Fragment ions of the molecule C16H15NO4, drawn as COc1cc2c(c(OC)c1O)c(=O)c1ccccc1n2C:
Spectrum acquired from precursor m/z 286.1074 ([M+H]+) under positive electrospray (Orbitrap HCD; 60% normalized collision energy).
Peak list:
**+++ (> 30 %)** 182.061, 197.084, 225.079
**++ (5–30 %)** 168.081, 196.076, 228.066, 242.082, 253.074, 270.077
**+ (≤ 5 %)** 154.065, 167.073, 169.089, 180.081, 195.068, 198.055, 210.056, 223.063, 224.071, 226.050, 241.074
